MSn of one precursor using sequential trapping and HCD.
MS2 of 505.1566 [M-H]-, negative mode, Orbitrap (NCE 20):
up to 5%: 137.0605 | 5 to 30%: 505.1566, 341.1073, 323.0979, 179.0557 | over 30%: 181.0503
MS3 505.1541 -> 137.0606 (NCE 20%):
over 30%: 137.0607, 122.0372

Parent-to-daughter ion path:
C21H29O14- -(C13H20O12)-> C8H9O2-
Question: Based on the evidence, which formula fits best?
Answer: C21H30O14
Question: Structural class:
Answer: Organic oxygen compounds > Organooxygen compounds > Carbohydrates and carbohydrate conjugates
Question: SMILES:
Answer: COc1cc(O)cc(C)c1C(=O)OC1C(CO)OC(OC2C(O)C(O)C(O)C(O)C2O)C(O)C1O
